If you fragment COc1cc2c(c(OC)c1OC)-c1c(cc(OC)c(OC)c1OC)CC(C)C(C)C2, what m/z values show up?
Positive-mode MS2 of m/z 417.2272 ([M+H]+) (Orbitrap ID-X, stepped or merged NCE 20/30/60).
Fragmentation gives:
strong (>30%): 316.131 [C18H20O5+] 347.149 [C19H23O6+] 417.227 [C24H33O6+]
medium (5-30%): 241.086 242.094 258.089 270.089 [C16H14O4+] 273.112 [C16H17O4+] 285.113 [C17H17O4+] 301.107 [C17H17O5+] 386.209 [C23H30O5+] 402.204 [C23H30O6+]
